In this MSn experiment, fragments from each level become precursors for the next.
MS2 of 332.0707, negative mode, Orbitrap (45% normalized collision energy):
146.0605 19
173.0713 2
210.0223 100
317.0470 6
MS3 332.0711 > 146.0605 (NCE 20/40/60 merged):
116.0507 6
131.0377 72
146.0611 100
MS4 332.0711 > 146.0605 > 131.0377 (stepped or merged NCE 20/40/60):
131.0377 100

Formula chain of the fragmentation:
C15H14N3O4S- -(C6H6N2O3S)-> C9H8NO- -(CH3)-> C8H5NO-
1. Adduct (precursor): [M-H]-
2. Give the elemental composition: C15H15N3O4S
3. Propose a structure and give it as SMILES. COc1ccc(NS(=O)(=O)c2ccc3c(c2)CC(=O)N3C)cn1
4. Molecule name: N-(6-methoxypyridin-3-yl)-1-methyl-2-oxo-2,3-dihydro-1H-indole-5-sulfonamide
